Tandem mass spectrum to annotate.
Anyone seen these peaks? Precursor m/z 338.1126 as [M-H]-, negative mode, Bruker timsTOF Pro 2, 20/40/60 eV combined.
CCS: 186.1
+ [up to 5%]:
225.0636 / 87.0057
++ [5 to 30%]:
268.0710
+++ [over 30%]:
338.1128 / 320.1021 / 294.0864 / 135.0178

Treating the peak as [M-H]- leaves a neutral of 338.1126 + 1.0073 = 339.1199 Da.
66 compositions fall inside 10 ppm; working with C16H16F3N3O2 (+1.2 ppm; RDBE 9).
Formulas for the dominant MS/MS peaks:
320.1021 C16H13F3N3O-, loss of water (H2O)
294.0864 C14H11F3N3O-, loss of C2H4O
268.0710 C12H9F3N3O-, loss of C4H6O
225.0636 C11H8F3N2-, loss of C5H7NO2
135.0178 C4H2F3N2-, loss of C12H13NO2
Answer: C16H16F3N3O2, c1cc(Cn2ccc(C(F)(F)F)n2)ccc1C(=O)NC1CC(O)C1
